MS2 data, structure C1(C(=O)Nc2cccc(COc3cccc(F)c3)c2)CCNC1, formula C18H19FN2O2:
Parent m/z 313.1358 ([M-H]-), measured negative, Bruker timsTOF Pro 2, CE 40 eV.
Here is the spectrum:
m/z I ion
111.0256 1.00 C6H4FO-
216.0832 0.68 C13H11FNO-
202.1115 0.64 C12H14N2O-
105.0592 0.58
96.0453 0.10 C5H6NO-
132.0458 0.05 C8H6NO-
196.0752 0.04 C13H10NO-
91.0191 0.03 C6H3O-
Collision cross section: 182.5
